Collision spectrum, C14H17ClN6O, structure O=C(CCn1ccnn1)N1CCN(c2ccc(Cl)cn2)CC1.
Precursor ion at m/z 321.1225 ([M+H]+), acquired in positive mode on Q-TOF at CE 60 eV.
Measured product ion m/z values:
mz,intensity
76.0184,151
92.0509,36
111.9953,999
119.0612,56
129.0212,57
130.0075,91
139.0068,68
141.0211,87
144.0686,37
152.0261,35
153.0225,274
155.0376,317
165.0220,155
166.0300,119
181.0543,150
182.0524,111
